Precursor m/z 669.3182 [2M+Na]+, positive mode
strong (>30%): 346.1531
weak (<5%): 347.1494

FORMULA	C19H21N3O2
PRECURSOR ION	C38H42N6NaO4+
FRAGMENTS	346.1531 C19H21N3NaO2+
INSTRUMENT	Bruker timsTOF Pro 2
COLLISION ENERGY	stepped 20/40/60 eV
CCS	261.6
